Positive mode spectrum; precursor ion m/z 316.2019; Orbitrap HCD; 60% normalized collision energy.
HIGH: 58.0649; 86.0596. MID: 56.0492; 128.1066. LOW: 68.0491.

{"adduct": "[M+H]+", "formula": "C18H25N3O2", "smiles": "n1c(-c2ccc(C(C)C)cc2)noc1C1CN(C(C)C)CCO1"}
